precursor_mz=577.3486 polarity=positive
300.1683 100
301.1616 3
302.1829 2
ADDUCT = [2M+Na]+
FORMULA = C15H23N3O2
FRAGMENTS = 300.1683 C15H23N3NaO2+
INSTRUMENT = Bruker timsTOF Pro 2
COLLISION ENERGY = 60 eV
CCS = 254.6
